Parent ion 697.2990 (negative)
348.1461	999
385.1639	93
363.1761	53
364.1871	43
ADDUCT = [2M-H]-
FORMULA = C19H19N5O2
FRAGMENTS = 348.1461 C19H18N5O2-
INSTRUMENT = Bruker timsTOF Pro 2
COLLISION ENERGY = stepped 20/40/60 eV
CCS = 266.8
